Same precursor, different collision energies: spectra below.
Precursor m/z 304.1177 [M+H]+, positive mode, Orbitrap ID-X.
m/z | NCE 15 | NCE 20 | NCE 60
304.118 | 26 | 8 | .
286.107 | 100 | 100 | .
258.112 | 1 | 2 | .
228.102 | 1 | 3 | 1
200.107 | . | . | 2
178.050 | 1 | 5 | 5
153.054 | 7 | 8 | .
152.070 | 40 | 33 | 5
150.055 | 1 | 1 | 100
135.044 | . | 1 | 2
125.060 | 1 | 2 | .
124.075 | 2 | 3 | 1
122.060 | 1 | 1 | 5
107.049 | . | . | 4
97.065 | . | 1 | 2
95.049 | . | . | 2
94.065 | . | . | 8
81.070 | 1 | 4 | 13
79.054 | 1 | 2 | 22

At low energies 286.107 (C16H16NO4+) dominates the spectrum; 150.055 (C8H8NO2+) does so at high energies.
- Elemental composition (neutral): C16H17NO5
- Translate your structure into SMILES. C1=CCC(C(=O)Nc2cc3c(cc2C)OCO3)C(C(=O)O)C1
